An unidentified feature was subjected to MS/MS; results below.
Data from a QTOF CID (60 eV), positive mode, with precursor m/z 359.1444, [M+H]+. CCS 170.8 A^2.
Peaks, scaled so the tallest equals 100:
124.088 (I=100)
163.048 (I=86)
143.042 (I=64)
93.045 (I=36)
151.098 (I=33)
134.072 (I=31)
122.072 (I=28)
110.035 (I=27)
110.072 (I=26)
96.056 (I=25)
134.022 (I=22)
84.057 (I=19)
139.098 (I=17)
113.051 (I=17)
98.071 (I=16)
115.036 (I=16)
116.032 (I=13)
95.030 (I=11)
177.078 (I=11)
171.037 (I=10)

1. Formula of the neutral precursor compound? C14H17F3N6O2
2. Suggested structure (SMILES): c1(C2OCCC2NC(=O)Cn2nc(C(F)(F)F)cc2C)nc(C)n[nH]1
